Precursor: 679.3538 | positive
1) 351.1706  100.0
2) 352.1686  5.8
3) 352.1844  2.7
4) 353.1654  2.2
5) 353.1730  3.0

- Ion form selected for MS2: [2M+Na]+
- what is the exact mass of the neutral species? 328.1821
- From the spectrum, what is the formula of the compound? C16H28N2O3S
- Rings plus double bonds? 4
- Instrument: Bruker timsTOF Pro 2
- Energy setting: 40 eV
- CCS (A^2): 269.5
